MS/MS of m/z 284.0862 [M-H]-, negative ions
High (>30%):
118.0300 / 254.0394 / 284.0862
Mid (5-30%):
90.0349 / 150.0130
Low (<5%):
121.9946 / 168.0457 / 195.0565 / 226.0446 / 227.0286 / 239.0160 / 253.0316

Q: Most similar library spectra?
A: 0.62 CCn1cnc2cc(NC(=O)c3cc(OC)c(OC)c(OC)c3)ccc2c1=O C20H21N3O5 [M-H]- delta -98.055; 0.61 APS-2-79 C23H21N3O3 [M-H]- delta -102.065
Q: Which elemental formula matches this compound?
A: C15H15N3OS
Q: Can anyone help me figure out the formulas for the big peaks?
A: 254.0394 C13H8N3OS-, 150.0130 C6H4N3S-
Q: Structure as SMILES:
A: COc1ccc(C(C)Nc2ncnc3sccc23)cc1
Q: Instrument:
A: Orbitrap ID-X, MSn scans merged into one pseudo-MS2
Q: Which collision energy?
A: NCE 20/40/45/60 merged
